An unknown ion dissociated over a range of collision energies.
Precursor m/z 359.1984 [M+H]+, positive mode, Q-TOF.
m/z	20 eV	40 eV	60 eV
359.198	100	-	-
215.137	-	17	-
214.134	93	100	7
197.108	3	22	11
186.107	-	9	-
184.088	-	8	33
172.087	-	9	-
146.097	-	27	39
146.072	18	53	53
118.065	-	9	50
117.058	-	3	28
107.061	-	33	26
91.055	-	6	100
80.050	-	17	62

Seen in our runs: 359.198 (C21H23N6+) tops the low-energy scan, 91.055 (C7H7+) tops the high-energy scan.
Label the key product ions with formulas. 214.134 C13H16N3+, 197.108 C13H13N2+, 184.088 C11H10N3+, 146.072 C8H8N3+, 107.061 C6H7N2+, 91.055 C7H7+, 80.050 C5H6N+
What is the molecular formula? C21H22N6
What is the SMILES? CCc1c(NCc2ncnn2-c2ccccc2)cnn1-c1ccccc1C
